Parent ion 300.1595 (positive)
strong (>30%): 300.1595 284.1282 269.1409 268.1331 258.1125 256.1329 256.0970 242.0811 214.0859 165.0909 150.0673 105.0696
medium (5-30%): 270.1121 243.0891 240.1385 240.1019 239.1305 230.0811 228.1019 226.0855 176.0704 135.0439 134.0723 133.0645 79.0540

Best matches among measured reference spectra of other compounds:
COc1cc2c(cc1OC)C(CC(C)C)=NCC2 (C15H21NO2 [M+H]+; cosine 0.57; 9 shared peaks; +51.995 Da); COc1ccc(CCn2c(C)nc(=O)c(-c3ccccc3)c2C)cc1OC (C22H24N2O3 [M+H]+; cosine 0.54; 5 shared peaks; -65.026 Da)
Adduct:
[M+H-H2O]+
Possible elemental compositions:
C18H23NO4 (+0.3 ppm), C13H24ClN5O2 (+2.9 ppm), C15H24FNO5 (-3.4 ppm), C19H24FNS (+4.5 ppm); 14 CHNOPSFCl formulas within 5 ppm
Provide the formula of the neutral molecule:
C18H23NO4
Precursor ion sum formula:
C18H22NO3+
Product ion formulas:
284.1282 C17H18NO3+, 268.1331 C17H18NO2+, 258.1125 C15H16NO3+, 165.0909 C10H13O2+, 150.0673 C9H10O2+
List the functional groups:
lactam; alcohol; methoxy; benzene ring
In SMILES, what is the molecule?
COc1ccc(CCN2C(=O)C3=C(CCCC3)C2O)cc1OC
Instrument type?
Orbitrap ID-X
Which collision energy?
60% (normalized)
